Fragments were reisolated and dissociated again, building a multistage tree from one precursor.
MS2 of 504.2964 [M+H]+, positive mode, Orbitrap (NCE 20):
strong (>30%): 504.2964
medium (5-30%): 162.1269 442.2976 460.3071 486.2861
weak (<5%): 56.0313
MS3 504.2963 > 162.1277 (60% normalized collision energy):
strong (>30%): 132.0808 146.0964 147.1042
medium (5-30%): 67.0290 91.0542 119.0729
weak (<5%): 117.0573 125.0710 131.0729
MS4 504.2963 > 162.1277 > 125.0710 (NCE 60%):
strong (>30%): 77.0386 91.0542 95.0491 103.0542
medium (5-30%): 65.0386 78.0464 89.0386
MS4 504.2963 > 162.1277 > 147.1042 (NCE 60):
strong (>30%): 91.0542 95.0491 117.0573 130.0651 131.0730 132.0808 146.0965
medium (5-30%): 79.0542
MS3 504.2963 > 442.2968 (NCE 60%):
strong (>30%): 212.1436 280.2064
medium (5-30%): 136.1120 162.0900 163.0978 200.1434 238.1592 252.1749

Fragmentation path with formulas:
C29H38N5O3+ -(C18H22N4O3)-> C11H16N+ -(CH3)-> C10H13N+
C29H38N5O3+ -(CH2O3)-> C28H36N5+
- Chemical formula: C29H37N5O3
- Which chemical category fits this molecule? Triazolopyrimidines
- Compound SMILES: CCc1cc(CCC2(C3CCCC3)CC(O)=C(Cc3nc4nc(C)cc(C)n4n3)C(=O)O2)cc(CC)n1
- What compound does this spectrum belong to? Filibuvir
